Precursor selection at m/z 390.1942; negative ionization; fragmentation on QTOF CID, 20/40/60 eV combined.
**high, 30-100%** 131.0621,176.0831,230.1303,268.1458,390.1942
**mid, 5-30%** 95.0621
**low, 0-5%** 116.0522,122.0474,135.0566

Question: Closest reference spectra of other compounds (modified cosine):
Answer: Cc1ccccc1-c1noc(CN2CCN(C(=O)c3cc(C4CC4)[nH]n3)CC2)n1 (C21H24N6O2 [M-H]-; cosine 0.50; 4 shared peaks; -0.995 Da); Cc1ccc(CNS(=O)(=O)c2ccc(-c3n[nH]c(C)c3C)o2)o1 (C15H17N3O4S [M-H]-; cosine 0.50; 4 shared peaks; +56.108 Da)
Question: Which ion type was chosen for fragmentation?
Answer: [M-H]-
Question: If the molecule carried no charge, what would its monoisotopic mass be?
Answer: 391.2008
Question: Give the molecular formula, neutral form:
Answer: C22H25N5O2
Question: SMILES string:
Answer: CCc1nc(C(=O)N2CC3CCCC3(c3nc(Cc4ccccc4)no3)C2)c[nH]1
